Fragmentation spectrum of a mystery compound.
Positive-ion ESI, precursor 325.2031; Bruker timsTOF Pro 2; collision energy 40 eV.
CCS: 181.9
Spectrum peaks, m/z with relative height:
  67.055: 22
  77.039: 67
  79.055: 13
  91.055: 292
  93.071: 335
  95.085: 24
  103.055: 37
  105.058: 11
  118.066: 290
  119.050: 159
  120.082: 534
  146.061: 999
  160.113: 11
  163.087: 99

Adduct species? [M+H]+
Predicted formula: C19H24N4O
Annotation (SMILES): O=C(NCc1ccc(Cn2cccn2)cc1)NC(C1CC1)C1CC1
